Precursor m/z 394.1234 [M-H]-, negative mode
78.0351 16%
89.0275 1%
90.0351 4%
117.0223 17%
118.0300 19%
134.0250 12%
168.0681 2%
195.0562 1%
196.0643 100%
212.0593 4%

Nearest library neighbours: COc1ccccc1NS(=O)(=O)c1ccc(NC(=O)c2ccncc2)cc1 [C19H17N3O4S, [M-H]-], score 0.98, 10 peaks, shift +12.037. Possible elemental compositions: C10H26FN5O6S2 (-0.4 ppm), C16H24F2NO6P (-0.6 ppm), C21H21N3O3S (+0.8 ppm), C14H24ClFN5O3P (+4.4 ppm), C26H21NOS (-9.4 ppm); 139 CHNOPSFCl formulas within 10 ppm. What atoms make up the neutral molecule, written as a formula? C21H21N3O3S. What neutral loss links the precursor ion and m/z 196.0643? C9H12NO2S. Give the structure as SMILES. CC(C)c1ccc(NS(=O)(=O)c2ccc(NC(=O)c3ccncc3)cc2)cc1. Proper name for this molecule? N-(4-{[4-(propan-2-yl)phenyl]sulfamoyl}phenyl)pyridine-4-carboxamide. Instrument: Bruker timsTOF Pro 2. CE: 60 eV. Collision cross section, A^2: 197.7.
